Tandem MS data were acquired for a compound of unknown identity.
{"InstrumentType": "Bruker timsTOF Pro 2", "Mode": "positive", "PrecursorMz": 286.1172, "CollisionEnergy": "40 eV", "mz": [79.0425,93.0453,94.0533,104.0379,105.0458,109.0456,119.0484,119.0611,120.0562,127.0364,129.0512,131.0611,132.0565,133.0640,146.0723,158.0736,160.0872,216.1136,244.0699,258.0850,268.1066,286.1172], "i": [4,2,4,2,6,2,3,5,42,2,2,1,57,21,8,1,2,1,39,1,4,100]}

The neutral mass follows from [M+H]+ as 286.1172 - 1.0073 = 285.1099 Da.
29 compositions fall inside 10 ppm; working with C13H14F3N3O (+3.6 ppm; RDBE 7).
Product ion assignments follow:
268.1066 C13H13F3N3+, loss of water (H2O)
244.0699 C10H9F3N3O+, loss of C3H6
120.0562 C6H6N3+, loss of C7H9F3O
Product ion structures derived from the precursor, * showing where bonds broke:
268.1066 *C1(C(F)(F)F)CCCN(c2ccncc2C#N)CC1
244.0699 *N(CCC(*)(O)C(F)(F)F)c1ccncc1C#N
120.0562 *N(*)c1ccncc1C#N
Taken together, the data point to 4-[4-hydroxy-4-(trifluoromethyl)azepan-1-yl]pyridine-3-carbonitrile (C13H14F3N3O; N#Cc1cnccc1N1CCCC(O)(C(F)(F)F)CC1).
